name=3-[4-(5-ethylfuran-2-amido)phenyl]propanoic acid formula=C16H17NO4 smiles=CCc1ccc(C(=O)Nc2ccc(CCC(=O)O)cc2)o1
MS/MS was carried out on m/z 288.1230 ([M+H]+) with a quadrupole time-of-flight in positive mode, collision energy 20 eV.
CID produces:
LARGE (>30%): [228.102]
MEDIUM (5-30%): [123.045, 270.113, 288.124]
SMALL (<5%): [107.050, 242.117]
